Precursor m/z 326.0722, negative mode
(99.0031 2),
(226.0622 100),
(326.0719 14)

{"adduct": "[M-H]-", "formula": "C15H13N5O2S", "groups": "amide; pyridine; thiazole; pyrimidine", "smiles": "Cc1nc(-c2cccnc2)[nH]c(=O)c1CC(=O)Nc1nccs1", "instrument": "Bruker timsTOF Pro 2", "collision_energy": "20 eV", "ccs": "177.2"}
